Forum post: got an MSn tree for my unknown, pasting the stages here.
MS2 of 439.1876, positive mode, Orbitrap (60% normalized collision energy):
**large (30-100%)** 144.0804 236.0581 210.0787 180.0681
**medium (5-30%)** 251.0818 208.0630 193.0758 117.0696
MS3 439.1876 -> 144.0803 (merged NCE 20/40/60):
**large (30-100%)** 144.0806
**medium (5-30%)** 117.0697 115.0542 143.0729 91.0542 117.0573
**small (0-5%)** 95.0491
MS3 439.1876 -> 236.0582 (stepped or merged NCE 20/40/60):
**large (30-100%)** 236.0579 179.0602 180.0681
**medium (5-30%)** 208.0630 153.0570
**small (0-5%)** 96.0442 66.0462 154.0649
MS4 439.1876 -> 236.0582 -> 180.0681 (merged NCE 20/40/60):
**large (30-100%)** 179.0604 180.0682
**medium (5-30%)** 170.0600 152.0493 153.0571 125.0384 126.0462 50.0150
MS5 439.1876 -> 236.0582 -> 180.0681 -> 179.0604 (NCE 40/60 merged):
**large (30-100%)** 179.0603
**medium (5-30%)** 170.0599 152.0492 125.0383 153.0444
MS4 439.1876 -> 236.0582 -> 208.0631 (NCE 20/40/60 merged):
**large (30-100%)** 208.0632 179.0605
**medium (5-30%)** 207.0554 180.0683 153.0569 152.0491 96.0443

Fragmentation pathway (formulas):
C25H23N6O2+ -(C15H13N5O2)-> C10H10N+
How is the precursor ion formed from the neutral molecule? [M+H]+. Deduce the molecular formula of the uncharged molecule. C25H22N6O2. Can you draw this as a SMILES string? COc1ccccc1-n1nnc(C(=O)NCCc2c[nH]c3ccccc23)c1-c1ccccn1.
